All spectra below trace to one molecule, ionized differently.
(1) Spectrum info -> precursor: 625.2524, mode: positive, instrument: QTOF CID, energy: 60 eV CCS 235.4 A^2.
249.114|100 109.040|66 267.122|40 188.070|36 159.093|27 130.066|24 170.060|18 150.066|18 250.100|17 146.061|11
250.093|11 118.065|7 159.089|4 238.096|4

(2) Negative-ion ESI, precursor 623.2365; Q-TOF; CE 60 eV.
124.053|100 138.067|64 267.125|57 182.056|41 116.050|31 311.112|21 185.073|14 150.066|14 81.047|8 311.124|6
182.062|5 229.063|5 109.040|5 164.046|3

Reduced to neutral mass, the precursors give 312.1226 from 625.2524 as [2M+H]+, 312.1219 from 623.2365 as [2M-H]-.
Candidate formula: C16H16N4O3
Assigned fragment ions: from the [2M+H]+ precursor, 250.100 C15H12N3O+, 159.093 C10H11N2+, 130.066 C9H8N+
Give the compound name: 3-(1H-indol-3-yl)-2-[(5-methyl-1H-pyrazol-3-yl)formamido]propanoic acid
Canonical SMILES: Cc1cc(C(=O)NC(Cc2c[nH]c3ccccc23)C(=O)O)n[nH]1
